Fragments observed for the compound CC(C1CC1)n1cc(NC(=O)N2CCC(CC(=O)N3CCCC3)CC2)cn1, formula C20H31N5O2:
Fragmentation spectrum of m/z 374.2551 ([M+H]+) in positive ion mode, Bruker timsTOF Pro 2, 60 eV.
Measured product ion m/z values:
# SMALL PEAKS [0-5%]
70.0662 [C4H8N+] / 81.0711 [C6H9+] / 83.0500 [C5H7O+]
# MID-SIZE PEAKS [5-30%]
72.0819 [C4H10N+] / 82.0661 [C5H8N+] / 126.0922 [C7H12NO+] / 180.1392 [C11H18NO+] / 223.1451 [C12H19N2O2+]
# BIG PEAKS [30-100%]
98.0607 [C5H8NO+]
